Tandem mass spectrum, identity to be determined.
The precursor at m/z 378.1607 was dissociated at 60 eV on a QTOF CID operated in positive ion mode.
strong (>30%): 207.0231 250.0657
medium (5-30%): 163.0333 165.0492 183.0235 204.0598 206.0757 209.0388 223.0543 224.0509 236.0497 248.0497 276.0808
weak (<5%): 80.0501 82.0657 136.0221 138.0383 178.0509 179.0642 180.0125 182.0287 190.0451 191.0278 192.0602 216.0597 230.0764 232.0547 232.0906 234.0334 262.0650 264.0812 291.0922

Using [M+H]+, the arithmetic 378.1607 - 1.0073 gives 377.1534 Da for M.
Got 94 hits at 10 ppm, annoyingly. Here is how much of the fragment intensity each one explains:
C25H19N3O +1.6 ppm, 86%
C15H17F2N9O +2.7 ppm, 89%
C11H22F3N5O6 +3.2 ppm, 92%
C13H23N5O8 -3.3 ppm, 89%
C17H23N5O3S +3.3 ppm, 97%
Fragment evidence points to C17H23N5O3S; deviation +3.3 ppm, 9 rings plus double bonds.
Identify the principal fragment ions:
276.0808 C13H14N3O2S+, loss of C4H10N2O
250.0657 C11H12N3O2S+, loss of C6H12N2O
248.0497 C11H10N3O2S+, loss of C6H14N2O
236.0497 C10H10N3O2S+, loss of C7H14N2O
223.0543 C10H11N2O2S+, loss of C7H13N3O
206.0757 C10H12N3S+, loss of C7H12N2O3
204.0598 C10H10N3S+, loss of C7H14N2O3
165.0492 C8H9N2S+, loss of C9H15N3O3
163.0333 C8H7N2S+, loss of C9H17N3O3
Q: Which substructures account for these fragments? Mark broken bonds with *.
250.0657 *N(*)c1nc(C)nc2sc(C(=O)OCC)c(C)c12
248.0497 *N(*)c1nc(C)nc2sc(C(=O)OCC)c(C)c12
165.0492 *c1sc2nc(C)nc(*)c2c1C
163.0333 *c1sc2nc(C)nc(*)c2c1C
All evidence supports C17H23N5O3S with the connectivity CCOC(=O)c1sc2nc(C)nc(N3CCN(CC(N)=O)CC3)c2c1C.
